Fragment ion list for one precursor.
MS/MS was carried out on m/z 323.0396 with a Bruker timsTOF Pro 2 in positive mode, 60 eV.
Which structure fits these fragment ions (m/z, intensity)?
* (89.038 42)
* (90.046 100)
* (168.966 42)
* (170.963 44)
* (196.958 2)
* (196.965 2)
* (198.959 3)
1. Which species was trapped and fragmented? [M+H]+
2. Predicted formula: C14H15BrN2O2
3. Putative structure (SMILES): Cc1ccc(Br)cc1C(=O)N(C)c1c(C)noc1C
4. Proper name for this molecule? 5-bromo-N-(3,5-dimethyl-1,2-oxazol-4-yl)-N,2-dimethylbenzamide
